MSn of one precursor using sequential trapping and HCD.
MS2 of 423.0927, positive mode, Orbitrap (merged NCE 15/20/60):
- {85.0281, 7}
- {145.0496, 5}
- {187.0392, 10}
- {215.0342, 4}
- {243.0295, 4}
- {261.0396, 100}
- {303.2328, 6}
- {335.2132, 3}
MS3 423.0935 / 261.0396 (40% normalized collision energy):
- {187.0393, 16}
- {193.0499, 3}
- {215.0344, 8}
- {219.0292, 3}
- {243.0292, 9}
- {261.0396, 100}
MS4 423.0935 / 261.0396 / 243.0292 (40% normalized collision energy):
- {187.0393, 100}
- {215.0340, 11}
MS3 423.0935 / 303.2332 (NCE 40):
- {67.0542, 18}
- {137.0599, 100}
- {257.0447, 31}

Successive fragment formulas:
C19H19O11+, minus C6H10O5 gives C13H9O6+, minus H2O gives C13H7O5+
What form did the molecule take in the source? [M+H]+
Proposed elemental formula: C19H18O11
Class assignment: Benzopyrans / 1-benzopyrans
Please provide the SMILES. C1(O)C(O)C(CO)OC(Oc2cc(O)c3c(=O)c4c(O)ccc(O)c4oc3c2)C1O
